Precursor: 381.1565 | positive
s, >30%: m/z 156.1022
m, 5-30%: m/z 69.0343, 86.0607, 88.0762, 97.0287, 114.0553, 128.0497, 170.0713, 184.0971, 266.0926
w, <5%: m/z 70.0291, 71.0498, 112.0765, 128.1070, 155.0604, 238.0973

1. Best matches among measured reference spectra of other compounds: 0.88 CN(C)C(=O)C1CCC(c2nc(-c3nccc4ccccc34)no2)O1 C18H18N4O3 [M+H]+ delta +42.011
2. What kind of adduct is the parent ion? [M+H]+
3. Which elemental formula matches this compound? C20H20N4O4
4. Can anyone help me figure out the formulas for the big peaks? 170.0713 C10H8N3+, 156.1022 C8H14NO2+, 88.0762 C4H10NO+
5. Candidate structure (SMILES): O=C(C1CCC(c2nc(-c3nccc4ccccc34)no2)O1)N1CCOCC1
6. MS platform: Bruker timsTOF Pro 2
7. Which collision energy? 40 eV
8. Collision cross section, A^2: 183.7
